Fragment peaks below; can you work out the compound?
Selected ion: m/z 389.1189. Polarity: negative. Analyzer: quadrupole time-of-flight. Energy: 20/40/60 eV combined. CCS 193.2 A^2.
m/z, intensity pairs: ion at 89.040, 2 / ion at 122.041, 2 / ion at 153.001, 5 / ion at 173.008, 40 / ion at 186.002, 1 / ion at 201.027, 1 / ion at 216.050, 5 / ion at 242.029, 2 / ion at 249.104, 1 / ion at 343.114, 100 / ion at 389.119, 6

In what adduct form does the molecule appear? [M+HCOO]-. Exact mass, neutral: 344.1206. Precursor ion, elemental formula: C16H22FN2O6S-. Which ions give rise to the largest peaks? 343.114 C15H20FN2O4S-; 173.008 C7H6FO2S-; 153.001 C7H5O2S-. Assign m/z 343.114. C15H20FN2O4S-. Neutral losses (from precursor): CH2O2 (formic acid from the adduct) to 343.114. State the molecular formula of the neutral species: C15H21FN2O4S. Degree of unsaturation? 6. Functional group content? urea; benzene ring; aryl fluoride. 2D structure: CC(NC(=O)NC1CCOCC1)c1ccc(S(C)(=O)=O)c(F)c1. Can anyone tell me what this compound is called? 1-[1-(3-fluoro-4-methanesulfonylphenyl)ethyl]-3-(oxan-4-yl)urea.
